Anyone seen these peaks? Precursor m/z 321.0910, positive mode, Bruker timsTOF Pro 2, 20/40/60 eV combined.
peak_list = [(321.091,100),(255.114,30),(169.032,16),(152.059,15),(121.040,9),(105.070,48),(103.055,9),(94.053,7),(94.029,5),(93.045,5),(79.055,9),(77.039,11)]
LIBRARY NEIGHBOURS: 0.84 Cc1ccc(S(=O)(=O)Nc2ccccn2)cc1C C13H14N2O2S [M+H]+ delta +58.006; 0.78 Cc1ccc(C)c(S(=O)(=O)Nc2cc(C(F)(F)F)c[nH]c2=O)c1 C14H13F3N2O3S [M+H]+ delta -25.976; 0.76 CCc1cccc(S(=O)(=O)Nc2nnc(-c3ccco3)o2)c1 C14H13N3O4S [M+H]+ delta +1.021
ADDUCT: [M+H]+
CANDIDATE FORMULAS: C15H16N2O4S (+2.0 ppm), C10H17ClN6O2S (+4.7 ppm), C12H20N2O4S2 (-8.5 ppm); 78 CHNOPSFCl formulas within 10 ppm
FORMULA: C15H16N2O4S
PRECURSOR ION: C15H17N2O4S+
DIAGNOSTIC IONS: 77.039 = phenyl
GROUPS: ester, methoxy, sulfonamide, benzene ring, pyridine
SMILES: COC(=O)c1ccnc(NS(=O)(=O)c2ccc(C)c(C)c2)c1
NAME: methyl 2-(3,4-dimethylbenzenesulfonamido)pyridine-4-carboxylate
